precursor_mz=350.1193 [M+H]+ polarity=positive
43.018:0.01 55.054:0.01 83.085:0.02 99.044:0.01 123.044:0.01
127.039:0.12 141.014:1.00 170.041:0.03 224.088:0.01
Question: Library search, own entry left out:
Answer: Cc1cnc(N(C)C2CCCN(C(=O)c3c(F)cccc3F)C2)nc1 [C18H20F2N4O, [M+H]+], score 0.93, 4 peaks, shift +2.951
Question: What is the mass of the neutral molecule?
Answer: 349.1126
Question: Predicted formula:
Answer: C18H17F2NO4
Question: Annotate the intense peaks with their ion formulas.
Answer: 170.041 C8H6F2NO+, 141.014 C7H3F2O+, 127.039 C6H7O3+
Question: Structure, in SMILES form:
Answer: c1(F)cccc(F)c1C(=O)N1CCC(Oc2cc(C)oc(=O)c2)CC1
Question: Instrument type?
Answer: Orbitrap ID-X
Question: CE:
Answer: 60% (normalized)
